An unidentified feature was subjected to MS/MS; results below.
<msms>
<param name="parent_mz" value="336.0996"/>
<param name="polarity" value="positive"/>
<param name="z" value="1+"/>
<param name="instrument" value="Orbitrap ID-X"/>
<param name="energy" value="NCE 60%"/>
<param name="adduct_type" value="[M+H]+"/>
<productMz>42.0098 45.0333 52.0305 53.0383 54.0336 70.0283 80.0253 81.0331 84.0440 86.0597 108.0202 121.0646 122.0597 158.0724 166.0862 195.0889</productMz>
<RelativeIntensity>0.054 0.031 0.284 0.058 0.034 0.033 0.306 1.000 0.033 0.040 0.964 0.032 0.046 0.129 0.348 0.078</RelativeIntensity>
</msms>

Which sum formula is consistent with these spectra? C17H18ClNO4. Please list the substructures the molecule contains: amide; benzene ring; morpholine; furan; aryl chloride. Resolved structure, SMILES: Cc1cc(OCc2ccc(C(=O)N3CCOCC3)o2)ccc1Cl.
